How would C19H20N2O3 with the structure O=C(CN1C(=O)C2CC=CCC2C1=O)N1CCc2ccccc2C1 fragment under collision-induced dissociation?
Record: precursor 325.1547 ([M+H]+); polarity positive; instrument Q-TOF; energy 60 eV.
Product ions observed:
79.054=100 <C6H7+>; 77.039=48 <C6H5+>; 134.097=24 <C9H12N+>; 91.055=21 <C7H7+>; 105.070=18 <C8H9+>; 117.070=17 <C9H9+>; 115.055=13 <C9H7+>; 107.049=9 <C7H7O+>; 93.070=6 <C7H9+>; 119.073=5 <C8H9N+>;
81.070=4 <C6H9+>; 164.071=3 <C9H10NO2+>
Ion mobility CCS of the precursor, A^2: 175.1
